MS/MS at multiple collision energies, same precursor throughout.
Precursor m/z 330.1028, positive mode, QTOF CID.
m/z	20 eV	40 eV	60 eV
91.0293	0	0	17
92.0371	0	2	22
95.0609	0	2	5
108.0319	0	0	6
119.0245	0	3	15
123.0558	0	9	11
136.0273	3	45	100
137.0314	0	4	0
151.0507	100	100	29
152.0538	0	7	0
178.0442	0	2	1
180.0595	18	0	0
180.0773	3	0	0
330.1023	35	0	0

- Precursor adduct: [M+H]+
- Provide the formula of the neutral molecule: C15H15N5O2S
- Deduced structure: c1ccnc(OC)c1NC(=O)Nc1sc2c(c1C#N)CCNC2
